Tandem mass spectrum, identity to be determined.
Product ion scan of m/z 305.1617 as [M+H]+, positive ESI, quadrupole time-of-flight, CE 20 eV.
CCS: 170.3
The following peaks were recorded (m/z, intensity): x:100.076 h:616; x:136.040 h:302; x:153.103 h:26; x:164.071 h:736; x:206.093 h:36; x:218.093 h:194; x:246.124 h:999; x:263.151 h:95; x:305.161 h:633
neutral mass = 304.1535
precursor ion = C15H21N4O3+
fragments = 263.151 C13H19N4O2+, 246.124 C13H16N3O2+, 218.093 C11H12N3O2+, 206.093 C10H12N3O2+, 100.076 C5H10NO+
neutral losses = C2H2O (ketene) to 263.151
formula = C15H20N4O3
rdbe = 8
groups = amide; pyridine
smiles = CCOc1nc(C)ccc1-c1nc(C(C)(C)NC(C)=O)no1
